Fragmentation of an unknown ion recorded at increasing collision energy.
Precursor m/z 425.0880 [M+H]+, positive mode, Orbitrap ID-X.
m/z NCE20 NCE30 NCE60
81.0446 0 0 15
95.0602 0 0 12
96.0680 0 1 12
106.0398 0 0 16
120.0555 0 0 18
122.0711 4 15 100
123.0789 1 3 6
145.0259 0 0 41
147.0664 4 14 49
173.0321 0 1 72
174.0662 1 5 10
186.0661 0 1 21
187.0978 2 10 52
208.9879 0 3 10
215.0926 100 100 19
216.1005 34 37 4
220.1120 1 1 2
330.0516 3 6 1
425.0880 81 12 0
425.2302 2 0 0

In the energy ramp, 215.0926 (C11H11N4O+) starts as the base peak and 122.0711 (C6H8N3+) ends as it.
{"fragments": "215.0926 C11H11N4O+; 208.9879 C7H4F3O2S+; 187.0978 C10H11N4+; 186.0661 C10H8N3O+; 147.0664 C7H7N4+; 145.0259 C7H4F3+; 122.0711 C6H8N3+; 120.0555 C6H6N3+", "formula": "C18H15F3N4O3S", "smiles": "O=S(=O)(NCCn1ccn2nc(-c3ccco3)cc12)c1ccc(C(F)(F)F)cc1"}
